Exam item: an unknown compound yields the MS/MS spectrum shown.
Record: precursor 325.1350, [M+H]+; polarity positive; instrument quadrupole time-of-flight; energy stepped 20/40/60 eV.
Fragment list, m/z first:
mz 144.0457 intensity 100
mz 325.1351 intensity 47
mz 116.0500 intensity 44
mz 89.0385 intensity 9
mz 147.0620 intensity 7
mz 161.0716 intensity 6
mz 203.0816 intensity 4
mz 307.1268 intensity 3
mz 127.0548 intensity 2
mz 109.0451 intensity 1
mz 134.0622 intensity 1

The [M+H]+ assignment implies a neutral mass of 325.1350 - 1.0073 = 324.1277 Da.
Mass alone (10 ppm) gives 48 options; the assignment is C19H17FN2O2, error +1.0 ppm, RDBE 12.
Formulas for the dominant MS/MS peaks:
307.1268 C19H16FN2O+, loss of water (H2O)
203.0816 C11H11N2O2+, loss of C8H7F
147.0620 C10H8F+, loss of C9H10N2O2
116.0500 C8H6N+, loss of C11H12FNO2
89.0385 C7H5+, loss of C12H13FN2O2
Structural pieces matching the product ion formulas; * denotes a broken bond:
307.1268 *C1CC(c2cccc(F)c2)N(C(=O)c2cccc(CC#N)c2)C1
203.0816 *C(O)CN(*)C(=O)c1cccc(CC#N)c1
116.0500 *c1cccc(CC#N)c1
89.0385 *Cc1cccc(*)c1
Everything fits 2-{3-[2-(3-fluorophenyl)-4-hydroxypyrrolidine-1-carbonyl]phenyl}acetonitrile, C19H17FN2O2, SMILES N#CCc1cccc(C(=O)N2CC(O)CC2c2cccc(F)c2)c1.
